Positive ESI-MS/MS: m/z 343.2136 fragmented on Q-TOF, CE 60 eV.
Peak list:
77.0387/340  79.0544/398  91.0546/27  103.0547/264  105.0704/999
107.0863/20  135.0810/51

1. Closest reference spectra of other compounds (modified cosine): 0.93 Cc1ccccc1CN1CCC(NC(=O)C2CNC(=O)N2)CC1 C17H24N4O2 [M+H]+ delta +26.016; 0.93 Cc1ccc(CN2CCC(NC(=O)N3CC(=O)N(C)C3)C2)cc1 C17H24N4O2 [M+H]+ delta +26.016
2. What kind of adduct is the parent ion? [M+H]+
3. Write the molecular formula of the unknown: C19H26N4O2
4. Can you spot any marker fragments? 91.0546 = benzyl/tropylium; 77.0387 = phenyl
5. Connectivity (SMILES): COc1ccc(C)cc1CNC1CCC(=O)N(C)C1c1ccnn1C
